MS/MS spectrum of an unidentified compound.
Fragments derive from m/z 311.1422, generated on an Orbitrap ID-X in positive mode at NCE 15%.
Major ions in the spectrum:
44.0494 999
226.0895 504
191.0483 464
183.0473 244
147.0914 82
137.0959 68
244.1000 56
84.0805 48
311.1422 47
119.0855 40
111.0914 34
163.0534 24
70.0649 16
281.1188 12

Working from [M+H]+: M = 311.1422 - 1.0073 = 310.1349 Da.
Taking C15H22N2O3S from the 18 candidates at 5 ppm (-0.6 ppm error, RDBE 6).
Major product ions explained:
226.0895 C11H16NO2S+, loss of C4H7NO
191.0483 C6H11N2O3S+, loss of C9H12
183.0473 C9H11O2S+, loss of C6H12N2O
119.0855 C9H11+, loss of C6H12N2O3S
44.0494 C2H6N+, loss of C13H17NO3S
Substructures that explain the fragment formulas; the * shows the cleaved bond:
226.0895 *CN(C)S(=O)(=O)c1c(C)cc(C)cc1C
191.0483 *S(=O)(=O)N(C)CC(=O)NC1CC1
183.0473 *S(=O)(=O)c1c(C)cc(C)cc1C
119.0855 *c1c(C)cc(C)cc1C
Output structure Cc1cc(C)c(S(=O)(=O)N(C)CC(=O)NC2CC2)c(C)c1, formula C15H22N2O3S.
